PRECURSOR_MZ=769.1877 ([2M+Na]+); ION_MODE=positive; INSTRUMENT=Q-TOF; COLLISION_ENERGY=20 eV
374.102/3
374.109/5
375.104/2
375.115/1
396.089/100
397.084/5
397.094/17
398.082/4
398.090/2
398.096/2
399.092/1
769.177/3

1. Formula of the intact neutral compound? C19H19NO5S
2. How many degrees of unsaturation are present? 11
